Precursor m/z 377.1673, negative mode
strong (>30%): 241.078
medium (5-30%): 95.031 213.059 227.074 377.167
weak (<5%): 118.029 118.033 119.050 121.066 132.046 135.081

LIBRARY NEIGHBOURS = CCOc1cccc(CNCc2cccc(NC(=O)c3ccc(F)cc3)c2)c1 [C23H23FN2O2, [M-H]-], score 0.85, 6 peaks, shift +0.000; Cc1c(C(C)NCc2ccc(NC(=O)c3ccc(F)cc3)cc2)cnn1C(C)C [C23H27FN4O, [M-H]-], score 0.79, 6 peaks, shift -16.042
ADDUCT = [M-H]-
CANDIDATE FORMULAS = C14H25F2N6O2P (+0.3 ppm), C23H23FN2O2 (+0.6 ppm), C16H28F2N4S2 (+5.9 ppm); 82 CHNOPSFCl formulas within 10 ppm
FORMULA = C23H23FN2O2
SMILES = COc1cc(CNCc2cccc(NC(=O)c3ccc(F)cc3)c2)ccc1C
INSTRUMENT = Bruker timsTOF Pro 2
COLLISION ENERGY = 40 eV
CCS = 194.4
